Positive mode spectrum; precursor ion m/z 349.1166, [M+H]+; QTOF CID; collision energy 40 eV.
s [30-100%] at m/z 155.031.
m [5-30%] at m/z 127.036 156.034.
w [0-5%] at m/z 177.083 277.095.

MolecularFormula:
C18H15F3N2O2
SMILES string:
Cc1cc(C(=O)N2CCC(=O)N(C)c3cc(F)ccc32)c(F)cc1F
